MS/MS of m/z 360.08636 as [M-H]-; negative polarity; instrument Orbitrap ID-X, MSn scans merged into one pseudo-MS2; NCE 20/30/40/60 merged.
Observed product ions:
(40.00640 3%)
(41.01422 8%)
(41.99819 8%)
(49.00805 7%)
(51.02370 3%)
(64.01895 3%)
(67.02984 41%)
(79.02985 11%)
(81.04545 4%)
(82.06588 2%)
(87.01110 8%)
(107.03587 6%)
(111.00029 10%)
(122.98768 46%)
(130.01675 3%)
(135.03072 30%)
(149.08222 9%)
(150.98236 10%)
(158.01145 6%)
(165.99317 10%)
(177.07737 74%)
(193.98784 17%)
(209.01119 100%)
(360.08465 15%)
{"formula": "C16H16ClN5O3", "smiles": "N(C(=O)c1cc(Cl)ccc1OC)c1nnc(-c2ccnn2C(C)C)o1"}
